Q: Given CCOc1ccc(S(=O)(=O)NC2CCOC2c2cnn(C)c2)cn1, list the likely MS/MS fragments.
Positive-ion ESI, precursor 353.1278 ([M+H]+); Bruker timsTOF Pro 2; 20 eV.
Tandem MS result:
strong (>30%): 167.106 170.028 186.023 271.075 353.128
medium (5-30%): 84.045 122.061 136.088 150.103 151.087 166.098 188.038 323.117 335.118
weak (<5%): 83.061
CCS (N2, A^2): 185.8
